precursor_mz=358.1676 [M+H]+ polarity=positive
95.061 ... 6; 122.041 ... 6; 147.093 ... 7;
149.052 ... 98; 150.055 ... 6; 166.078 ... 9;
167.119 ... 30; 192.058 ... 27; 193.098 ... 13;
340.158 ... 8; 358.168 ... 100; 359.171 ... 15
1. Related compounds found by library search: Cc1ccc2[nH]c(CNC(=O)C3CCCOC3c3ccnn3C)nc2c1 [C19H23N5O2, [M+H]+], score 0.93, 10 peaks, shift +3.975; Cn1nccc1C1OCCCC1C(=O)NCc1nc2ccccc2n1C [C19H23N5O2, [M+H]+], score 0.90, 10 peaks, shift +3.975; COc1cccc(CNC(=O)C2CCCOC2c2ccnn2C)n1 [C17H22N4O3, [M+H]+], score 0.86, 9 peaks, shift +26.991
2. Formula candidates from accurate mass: C18H20FN5O2 (+0.6 ppm), C11H28N5O4PS (+1.0 ppm), C20H24ClN3O (-1.3 ppm), C12H22F3N5O4 (-5.8 ppm), C12H25ClFN5O4 (+6.8 ppm); 51 CHNOPSFCl formulas within 10 ppm
3. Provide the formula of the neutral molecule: C18H20FN5O2
4. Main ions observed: 340.158 C18H19FN5O+, 193.098 C10H13N2O2+, 192.058 C9H7FN3O+, 166.078 C8H9FN3+, 149.052 C8H6FN2+
5. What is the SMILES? Cn1nccc1C1OCCCC1C(=O)NCc1nc2cc(F)ccc2[nH]1
6. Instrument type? Bruker timsTOF Pro 2
7. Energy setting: 20/40/60 eV combined
8. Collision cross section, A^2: 179.0
